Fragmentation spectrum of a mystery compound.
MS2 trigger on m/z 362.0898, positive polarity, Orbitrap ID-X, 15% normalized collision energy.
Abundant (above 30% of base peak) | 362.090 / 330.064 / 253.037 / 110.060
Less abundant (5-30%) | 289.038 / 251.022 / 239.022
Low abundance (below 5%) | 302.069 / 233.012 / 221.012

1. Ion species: [M+H]+
2. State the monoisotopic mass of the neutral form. 361.0829
3. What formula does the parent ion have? C17H17ClN3O4+
4. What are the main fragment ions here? 330.064 C16H13ClN3O3+, 253.037 C11H10ClN2O3+, 251.022 C11H8ClN2O3+, 239.022 C10H8ClN2O3+, 233.012 C11H6ClN2O2+, 221.012 C10H6ClN2O2+, 110.060 C6H8NO+
5. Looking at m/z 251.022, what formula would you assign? C11H8ClN2O3+
6. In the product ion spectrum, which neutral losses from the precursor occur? CH4O (methanol) to 330.064
7. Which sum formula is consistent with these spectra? C17H16ClN3O4
8. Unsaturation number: 11
9. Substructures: ester, methoxy, aniline nitrogen, benzene ring, pyridine, aryl chloride
10. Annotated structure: O=C(OC)c1c(NCc2c(C)noc2C)c2cccc(Cl)c2[nH]c1=O
